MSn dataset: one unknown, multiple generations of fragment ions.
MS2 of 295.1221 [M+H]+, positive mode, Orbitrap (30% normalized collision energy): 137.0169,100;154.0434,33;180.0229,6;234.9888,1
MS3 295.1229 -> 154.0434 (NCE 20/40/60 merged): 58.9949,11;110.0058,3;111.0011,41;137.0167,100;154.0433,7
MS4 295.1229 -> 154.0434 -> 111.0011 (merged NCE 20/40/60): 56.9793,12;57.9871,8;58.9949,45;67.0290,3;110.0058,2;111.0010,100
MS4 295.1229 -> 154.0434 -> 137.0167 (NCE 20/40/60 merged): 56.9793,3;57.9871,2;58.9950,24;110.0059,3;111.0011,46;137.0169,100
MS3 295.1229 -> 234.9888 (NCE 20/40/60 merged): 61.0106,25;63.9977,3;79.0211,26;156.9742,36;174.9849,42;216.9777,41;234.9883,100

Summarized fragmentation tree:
C13H19N4O2S+ -(C7H11NO2)-> C6H8N3S+ -(C2H5N)-> C4H3N2S+
C13H19N4O2S+ -(C7H11NO2)-> C6H8N3S+ -(H3N)-> C6H5N2S+
1. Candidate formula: C13H18N4O2S
2. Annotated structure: O=C(NCc1cn2ccsc2n1)NC1CCC(O)CC1
